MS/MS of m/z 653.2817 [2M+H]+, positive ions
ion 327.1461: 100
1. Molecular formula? C17H18N4O3
2. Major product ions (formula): 327.1461 C17H19N4O3+
3. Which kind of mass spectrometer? Bruker timsTOF Pro 2
4. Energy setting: 20 eV
5. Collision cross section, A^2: 236.4
